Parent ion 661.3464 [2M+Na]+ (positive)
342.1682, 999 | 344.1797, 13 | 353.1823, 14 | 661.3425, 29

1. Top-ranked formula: C18H25NO4
2. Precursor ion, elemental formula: C36H50N2NaO8+
3. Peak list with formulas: 342.1682 C18H25NNaO4+
4. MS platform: Bruker timsTOF Pro 2
5. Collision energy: 20 eV
6. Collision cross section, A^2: 253.5
